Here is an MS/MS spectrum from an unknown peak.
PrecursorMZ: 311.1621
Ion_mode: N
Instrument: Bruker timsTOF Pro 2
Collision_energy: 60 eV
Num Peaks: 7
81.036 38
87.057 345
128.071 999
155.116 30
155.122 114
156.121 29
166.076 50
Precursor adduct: [M-H]-. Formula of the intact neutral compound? C15H24N2O5. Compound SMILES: CN(CC(=O)N1CCCC(C(=O)O)C1)C(=O)CC1CCCO1.
